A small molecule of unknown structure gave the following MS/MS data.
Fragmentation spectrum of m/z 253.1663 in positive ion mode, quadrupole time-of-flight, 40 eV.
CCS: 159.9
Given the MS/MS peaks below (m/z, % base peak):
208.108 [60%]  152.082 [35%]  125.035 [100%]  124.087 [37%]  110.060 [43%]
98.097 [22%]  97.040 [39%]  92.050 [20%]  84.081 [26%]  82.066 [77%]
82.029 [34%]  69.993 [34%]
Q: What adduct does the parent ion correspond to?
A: [M+H]+
Q: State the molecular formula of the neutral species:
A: C12H20N4O2
Q: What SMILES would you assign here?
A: CCc1nc(C(=O)N2CCCC(N(C)C)C2)no1
